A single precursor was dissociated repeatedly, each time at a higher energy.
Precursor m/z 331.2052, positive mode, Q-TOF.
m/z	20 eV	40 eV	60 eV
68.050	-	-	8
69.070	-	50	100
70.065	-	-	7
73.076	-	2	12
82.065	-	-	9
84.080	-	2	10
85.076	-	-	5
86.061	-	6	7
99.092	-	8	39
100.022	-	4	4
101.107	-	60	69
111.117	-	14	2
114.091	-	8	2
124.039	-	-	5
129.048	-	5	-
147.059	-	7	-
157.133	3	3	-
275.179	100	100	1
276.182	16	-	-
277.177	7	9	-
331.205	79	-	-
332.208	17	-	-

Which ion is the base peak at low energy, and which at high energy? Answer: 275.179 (C13H27N2O2S+) and 69.070 (C5H9+), respectively.
Adduct	[M+H]+
Fragments	275.179 C13H27N2O2S+, 111.117 C8H15+, 101.107 C5H13N2+, 99.092 C5H11N2+, 84.080 C5H10N+, 69.070 C5H9+
Formula	C16H30N2O3S
Smiles	CCC(=O)N1CCCN(S(=O)(=O)CC2CCCC(C)C2)CC1
